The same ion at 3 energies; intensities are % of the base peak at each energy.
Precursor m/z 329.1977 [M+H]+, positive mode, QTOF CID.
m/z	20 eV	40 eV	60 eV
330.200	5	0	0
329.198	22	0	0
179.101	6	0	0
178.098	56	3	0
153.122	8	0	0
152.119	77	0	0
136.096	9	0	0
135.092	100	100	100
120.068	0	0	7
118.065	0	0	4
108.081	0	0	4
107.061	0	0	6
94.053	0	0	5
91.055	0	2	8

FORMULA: C18H24N4O2
SMILES: CCOc1ccccc1CNC(=O)NCc1cn2c(n1)CCCC2
